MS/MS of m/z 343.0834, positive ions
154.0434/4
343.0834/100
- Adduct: [M+H]+
- Uncharged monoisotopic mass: 342.0762
- Which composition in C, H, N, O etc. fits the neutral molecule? C14H13F3N4OS
- Can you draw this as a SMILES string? c1(C(F)(F)F)ccccc1C(=O)NC1CN(c2nnc(C)s2)C1
- Instrument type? Orbitrap ID-X
- Energy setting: 15% (normalized)
